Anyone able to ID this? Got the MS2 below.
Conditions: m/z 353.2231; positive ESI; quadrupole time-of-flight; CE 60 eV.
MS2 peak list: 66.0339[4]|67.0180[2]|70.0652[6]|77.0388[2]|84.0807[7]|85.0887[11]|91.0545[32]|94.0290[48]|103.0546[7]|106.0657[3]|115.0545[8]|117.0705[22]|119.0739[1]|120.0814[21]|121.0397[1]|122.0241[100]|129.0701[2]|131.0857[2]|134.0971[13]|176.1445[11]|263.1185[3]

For [M+H]+ the neutral molecule weighs 353.2231 - 1.0073 = 352.2158.
31 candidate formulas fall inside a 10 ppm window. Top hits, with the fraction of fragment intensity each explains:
C19H29FN2O3 -1.1 ppm, 98%
C22H28N2O2 +2.1 ppm, 98%
C15H25FN8O +6.5 ppm, 66%
C19H32N2O2S -7.5 ppm, 98%
C18H24N8 +9.7 ppm, 51%
Tie-break: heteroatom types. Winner C22H28N2O2 (+2.1 ppm, RDBE 10); runner-up C19H29FN2O3 needs more element kinds.
Identify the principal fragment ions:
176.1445 C12H18N+, loss of C10H11NO2
134.0971 C9H12N+, loss of C13H17NO2
122.0241 C6H4NO2+, loss of C16H25N
120.0814 C8H10N+, loss of C14H19NO2
117.0705 C9H9+, loss of C13H20N2O2
115.0545 C9H7+, loss of C13H22N2O2
94.0290 C5H4NO+, loss of C17H25NO
91.0545 C7H7+, loss of C15H22N2O2; benzyl/tropylium
85.0887 C5H11N+, loss of C17H18NO2
Structural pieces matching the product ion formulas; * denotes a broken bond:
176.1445 *NC1(Cc2ccccc2)CC1(C)C
122.0241 *C(=O)c1cccn(*)c1=O
94.0290 *c1cccn(*)c1=O
91.0545 *Cc1ccccc1
Confirmed: CC(C)(C)n1cccc(C(=O)NC2(Cc3ccccc3)CC2(C)C)c1=O (C22H28N2O2).
